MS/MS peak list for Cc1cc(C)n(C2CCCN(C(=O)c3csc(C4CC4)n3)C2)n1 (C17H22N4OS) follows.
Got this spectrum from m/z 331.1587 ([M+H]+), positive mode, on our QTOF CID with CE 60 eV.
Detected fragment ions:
80.050 12 C5H6N+
83.990 3 C3H2NS+
84.974 5
92.050 2 C6H6N+
97.011 32
122.006 3 C6H4NS+
124.022 44 C6H6NS+
152.017 100 C7H6NOS+
154.014 6
